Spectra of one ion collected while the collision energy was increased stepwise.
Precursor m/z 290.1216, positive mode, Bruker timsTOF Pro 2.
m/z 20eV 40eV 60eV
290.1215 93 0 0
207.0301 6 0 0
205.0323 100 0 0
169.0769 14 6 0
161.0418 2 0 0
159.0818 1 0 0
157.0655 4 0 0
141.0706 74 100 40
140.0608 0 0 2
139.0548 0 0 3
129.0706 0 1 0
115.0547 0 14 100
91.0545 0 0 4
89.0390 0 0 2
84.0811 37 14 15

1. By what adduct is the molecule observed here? [M+H]+
2. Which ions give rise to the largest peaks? 205.0323 C11H9O2S+; 141.0706 C11H9+; 84.0811 C5H10N+
3. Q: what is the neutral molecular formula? C16H19NO2S
4. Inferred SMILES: Cc1ccc2cc(S(=O)(=O)N3CCCCC3)ccc2c1
